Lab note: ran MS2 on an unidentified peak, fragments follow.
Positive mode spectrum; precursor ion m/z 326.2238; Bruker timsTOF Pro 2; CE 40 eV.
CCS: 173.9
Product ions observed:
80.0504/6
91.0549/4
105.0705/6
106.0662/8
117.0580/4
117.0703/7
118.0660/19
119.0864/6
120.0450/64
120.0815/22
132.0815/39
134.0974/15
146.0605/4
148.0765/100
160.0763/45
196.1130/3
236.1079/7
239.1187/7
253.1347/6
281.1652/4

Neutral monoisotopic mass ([M+H]+): 326.2238 - 1.0073 = 325.2165 Da
10 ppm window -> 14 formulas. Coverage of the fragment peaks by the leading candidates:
C17H28FN3O2 -0.1 ppm, 80%
C18H32NO2P -1.7 ppm, 80%
C20H27N3O +3.4 ppm, 98%
C17H31N3OS -6.9 ppm, 80%
Formula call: C20H27N3O | +3.4 ppm | RDBE 9
Going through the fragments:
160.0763 C10H10NO+, loss of C10H18N2
148.0765 C9H10NO+, loss of C11H18N2
132.0815 C9H10N+, loss of C11H18N2O
120.0815 C8H10N+, loss of C12H18N2O
120.0450 C7H6NO+, loss of C13H22N2
Output: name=2-cyclobutyl-N-(2-{3-[(dimethylamino)methyl]phenyl}ethyl)-1H-pyrrole-3-carboxamide; formula=C20H27N3O; smiles=CN(C)Cc1cccc(CCNC(=O)c2cc[nH]c2C2CCC2)c1
